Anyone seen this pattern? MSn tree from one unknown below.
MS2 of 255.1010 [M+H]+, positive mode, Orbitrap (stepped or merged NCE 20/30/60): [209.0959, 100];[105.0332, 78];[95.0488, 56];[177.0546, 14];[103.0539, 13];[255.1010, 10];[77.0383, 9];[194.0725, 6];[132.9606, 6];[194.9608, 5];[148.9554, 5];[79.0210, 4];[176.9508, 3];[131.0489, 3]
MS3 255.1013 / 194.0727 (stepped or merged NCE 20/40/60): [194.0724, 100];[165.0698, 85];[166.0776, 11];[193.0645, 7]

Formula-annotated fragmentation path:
C16H15O3+, minus C2H5O2 gives C14H10O+
FORMULA: C16H14O3
SMILES: CC(C(=O)O)c1cccc(C(=O)c2ccccc2)c1
